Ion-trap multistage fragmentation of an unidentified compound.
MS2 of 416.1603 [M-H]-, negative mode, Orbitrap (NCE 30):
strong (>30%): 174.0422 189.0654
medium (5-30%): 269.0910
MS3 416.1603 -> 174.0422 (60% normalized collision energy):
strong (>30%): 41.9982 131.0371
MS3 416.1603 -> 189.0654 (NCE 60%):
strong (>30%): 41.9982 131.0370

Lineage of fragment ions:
C24H22N3O4- -(C15H16NO2)-> C9H6N2O2-
Give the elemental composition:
C24H23N3O4
Annotated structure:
COc1ccc2cc(C(=O)NC(Cc3ccccc3)C(=O)NCc3ccco3)[nH]c2c1
